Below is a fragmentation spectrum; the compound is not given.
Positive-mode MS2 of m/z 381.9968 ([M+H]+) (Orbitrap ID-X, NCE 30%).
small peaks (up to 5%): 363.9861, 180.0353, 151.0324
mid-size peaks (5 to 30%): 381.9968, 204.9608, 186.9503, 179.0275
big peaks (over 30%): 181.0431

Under [M+H]+, neutral M equals 381.9968 - 1.0073 = 380.9895 Da.
The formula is C13H12BrN5O2S (0.0 ppm, RDBE 10).
Here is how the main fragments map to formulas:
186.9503 C5H4BrN2O+, loss of C8H9N3OS
181.0431 C8H9N2OS+, loss of C5H4BrN3O
179.0275 C8H7N2OS+, loss of C5H6BrN3O
151.0324 C7H7N2S+, loss of C6H6BrN3O2
Structural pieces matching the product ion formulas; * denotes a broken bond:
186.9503 *C(=O)c1nn(C)cc1Br
181.0431 *n1c(C)nc2sc(C)cc2c1=O
179.0275 *n1c(C)nc2sc(C)cc2c1=O
Classification: Organoheterocyclic compounds / Thienopyrimidines
Formula C13H12BrN5O2S - structure Cc1cc2c(=O)n(NC(=O)c3nn(C)cc3Br)c(C)nc2s1.
